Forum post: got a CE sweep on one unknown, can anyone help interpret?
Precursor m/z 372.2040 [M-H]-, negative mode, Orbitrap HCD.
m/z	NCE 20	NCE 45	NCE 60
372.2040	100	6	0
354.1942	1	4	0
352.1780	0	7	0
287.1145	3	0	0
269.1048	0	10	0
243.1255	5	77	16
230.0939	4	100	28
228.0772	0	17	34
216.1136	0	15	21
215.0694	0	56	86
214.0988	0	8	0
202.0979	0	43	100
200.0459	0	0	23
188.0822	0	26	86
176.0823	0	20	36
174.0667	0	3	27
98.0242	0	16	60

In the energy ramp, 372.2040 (C19H26N5O3-) starts as the base peak and 202.0979 (C11H12N3O-) ends as it.
1. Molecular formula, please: C19H27N5O3
2. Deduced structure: Cc1nn(C)c2[nH]c(=O)c(CCC(=O)NCC(=O)N3CCCCC3)c(C)c12
